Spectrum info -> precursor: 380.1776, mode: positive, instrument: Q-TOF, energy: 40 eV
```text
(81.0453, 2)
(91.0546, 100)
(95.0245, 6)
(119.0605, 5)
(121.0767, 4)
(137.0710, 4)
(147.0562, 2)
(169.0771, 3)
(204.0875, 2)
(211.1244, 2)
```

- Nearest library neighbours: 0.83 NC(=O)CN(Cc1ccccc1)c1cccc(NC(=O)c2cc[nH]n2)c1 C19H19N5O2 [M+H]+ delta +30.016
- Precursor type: [M+H]+
- What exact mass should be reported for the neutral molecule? 379.1696
- Formulas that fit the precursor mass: C16H30ClN3O3S (+1.8 ppm), C22H22FN3O2 (+1.9 ppm), C14H29N5O3S2 (-2.3 ppm), C14H21N9O4 (-3.5 ppm), C11H26N9O2PS (+9.3 ppm); 78 CHNOPSFCl formulas within 10 ppm
- Assigned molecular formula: C22H22FN3O2
- Annotate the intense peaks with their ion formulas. 137.0710 C7H9N2O+, 119.0605 C7H7N2+, 95.0245 C4H3N2O+, 91.0546 C7H7+
- Annotated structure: Cc1cc(F)ccc1NC(=O)C1CCOC1c1ccnn1Cc1ccccc1
